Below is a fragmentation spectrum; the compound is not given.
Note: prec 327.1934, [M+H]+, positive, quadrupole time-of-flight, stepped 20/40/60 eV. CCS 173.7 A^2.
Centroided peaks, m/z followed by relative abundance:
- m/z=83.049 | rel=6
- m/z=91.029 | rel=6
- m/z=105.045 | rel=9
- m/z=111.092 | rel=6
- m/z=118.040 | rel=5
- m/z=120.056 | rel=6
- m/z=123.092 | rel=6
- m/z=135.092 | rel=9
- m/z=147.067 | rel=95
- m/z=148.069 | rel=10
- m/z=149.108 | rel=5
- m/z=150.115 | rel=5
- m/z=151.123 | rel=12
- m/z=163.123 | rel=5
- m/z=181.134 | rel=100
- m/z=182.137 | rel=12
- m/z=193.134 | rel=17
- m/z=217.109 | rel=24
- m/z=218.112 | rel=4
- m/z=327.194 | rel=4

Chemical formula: C17H22N6O. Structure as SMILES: Cc1cc(C#N)nc(NCC2CCOC2c2c(C)nn(C)c2C)n1.
